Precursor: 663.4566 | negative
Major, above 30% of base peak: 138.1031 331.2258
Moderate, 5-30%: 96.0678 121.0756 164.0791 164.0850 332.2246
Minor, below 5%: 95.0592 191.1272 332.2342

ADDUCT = [2M-H]-
NEUTRAL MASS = 332.2325
FORMULA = C17H28N6O
PRECURSOR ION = C34H55N12O2-
FRAGMENTS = 331.2258 C17H27N6O-, 138.1031 C7H12N3-, 121.0756 C7H9N2-
SMILES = O=C(NCc1c(CC)nn(C)c1CC)NC(C)Cc1cc(C)[nH]n1
NAME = 3-[(3,5-diethyl-1-methyl-1H-pyrazol-4-yl)methyl]-1-[1-(5-methyl-1H-pyrazol-3-yl)propan-2-yl]urea
INSTRUMENT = Bruker timsTOF Pro 2
COLLISION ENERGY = 20/40/60 eV combined
CCS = 252.1
